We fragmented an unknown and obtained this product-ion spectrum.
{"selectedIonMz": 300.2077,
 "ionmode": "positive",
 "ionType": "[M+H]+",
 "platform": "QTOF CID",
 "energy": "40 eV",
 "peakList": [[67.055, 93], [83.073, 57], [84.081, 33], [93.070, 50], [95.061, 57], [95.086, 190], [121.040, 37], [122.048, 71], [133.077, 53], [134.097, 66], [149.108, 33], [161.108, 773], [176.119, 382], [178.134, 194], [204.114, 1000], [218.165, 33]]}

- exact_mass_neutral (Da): 299.1998
- Looking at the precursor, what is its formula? C18H26N3O+
- What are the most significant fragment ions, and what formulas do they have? 204.114 C11H14N3O+; 178.134 C10H16N3+; 176.119 C10H14N3+; 161.108 C10H13N2+; 122.048 C6H6N2O+; 95.086 C7H11+; 95.061 C5H7N2+; 67.055 C5H7+
- Fragment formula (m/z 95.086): C7H11+
- Neutral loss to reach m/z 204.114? C7H12
- What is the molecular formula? C18H25N3O
- Ring/double-bond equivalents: 8
- Predicted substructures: amide, aniline nitrogen, pyridine, piperidine
- Enter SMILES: c1cc(N2CCCCC2)cnc1NC(=O)C(C1CC1)C1CC1
